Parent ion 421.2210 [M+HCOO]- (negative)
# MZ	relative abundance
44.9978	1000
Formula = C18H28N6O3
Smiles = Cc1nn(CCO)c(C)c1CNC1CCN(c2cc(=O)n(C)c(=O)n2C)C1
Instrument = Orbitrap ID-X
Collision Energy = NCE 60
